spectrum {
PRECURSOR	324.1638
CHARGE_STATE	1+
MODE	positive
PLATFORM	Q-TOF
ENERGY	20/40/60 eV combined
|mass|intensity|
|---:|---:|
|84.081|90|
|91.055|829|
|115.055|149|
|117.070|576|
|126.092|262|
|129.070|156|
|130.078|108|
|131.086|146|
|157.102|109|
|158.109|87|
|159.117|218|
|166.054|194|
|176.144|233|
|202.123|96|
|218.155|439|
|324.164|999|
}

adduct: [M+H]+
neutral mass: 323.1555
precursor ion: C17H26NO3S+
diagnostic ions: 91.055 = benzyl/tropylium
formula: C17H25NO3S
groups: amide; sulfone; benzene ring; piperidine
smiles: CC(C)S(=O)(=O)CC(=O)N1CCCCC1Cc1ccccc1
